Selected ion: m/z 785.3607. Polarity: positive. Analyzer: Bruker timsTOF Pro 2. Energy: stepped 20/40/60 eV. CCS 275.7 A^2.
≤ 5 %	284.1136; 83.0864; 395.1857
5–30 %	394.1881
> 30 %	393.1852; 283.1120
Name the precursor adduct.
[2M+H]+
Elemental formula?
C20H28N2O4S
Q: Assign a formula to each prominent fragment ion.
83.0864 C6H11+
What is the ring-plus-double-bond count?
8
Functional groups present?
amide, sulfone, benzene ring, pyrrolidine
Which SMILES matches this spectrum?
CCS(=O)(=O)c1ccc(C(=O)NC2CCN(C(=O)C3CCCCC3)C2)cc1
